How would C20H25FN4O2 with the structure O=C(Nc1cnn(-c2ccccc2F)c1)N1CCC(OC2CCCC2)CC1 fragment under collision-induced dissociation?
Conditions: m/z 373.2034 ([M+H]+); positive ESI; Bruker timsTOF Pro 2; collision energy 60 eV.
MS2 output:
MAJOR (above 30% of base peak):
84.081 [C5H10N+] 122.040
MODERATE (5-30%):
204.057 [C10H7FN3O+] 149.051 161.051 [C9H6FN2+] 67.054 [C5H7+] 82.065 [C5H8N+] 176.063 [C9H7FN3+] 184.051 [C10H6N3O+] 128.071 [C6H10NO2+] 129.045
MINOR (below 5%):
156.056 [C9H6N3+] 69.070 [C5H9+] 95.029 [C6H4F+] 186.045 [C10H5FN3+] 134.041 157.041 102.034
CCS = 200.5
